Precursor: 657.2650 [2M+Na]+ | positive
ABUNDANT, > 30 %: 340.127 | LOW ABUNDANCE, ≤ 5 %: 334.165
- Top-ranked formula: C16H19N3O4
- Precursor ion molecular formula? C32H38N6NaO8+
- Which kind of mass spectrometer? Bruker timsTOF Pro 2
- Which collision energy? 40 eV
- CCS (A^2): 250.3
